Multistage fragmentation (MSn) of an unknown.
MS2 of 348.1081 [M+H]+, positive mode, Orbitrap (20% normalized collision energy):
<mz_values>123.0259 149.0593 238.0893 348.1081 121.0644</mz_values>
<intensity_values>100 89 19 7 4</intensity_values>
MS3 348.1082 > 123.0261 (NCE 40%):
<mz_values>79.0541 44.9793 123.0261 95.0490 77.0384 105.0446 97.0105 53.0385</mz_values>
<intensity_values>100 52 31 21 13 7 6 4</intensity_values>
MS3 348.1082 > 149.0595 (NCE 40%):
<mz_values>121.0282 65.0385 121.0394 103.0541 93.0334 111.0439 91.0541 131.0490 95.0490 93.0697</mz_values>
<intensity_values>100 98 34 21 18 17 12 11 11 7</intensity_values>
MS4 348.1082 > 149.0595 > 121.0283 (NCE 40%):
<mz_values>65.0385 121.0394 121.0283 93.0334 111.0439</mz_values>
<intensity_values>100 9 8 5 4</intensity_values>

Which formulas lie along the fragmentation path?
C18H22NO2S2+ -(C11H15NO2S)-> C7H7S+
C18H22NO2S2+ -(C9H13NS2)-> C9H9O2+ -(C2H4)-> C7H5O2+
Which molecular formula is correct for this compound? C18H21NO2S2
SMILES: CCOc1ccccc1C(=O)N1CCSC(c2cccs2)CC1
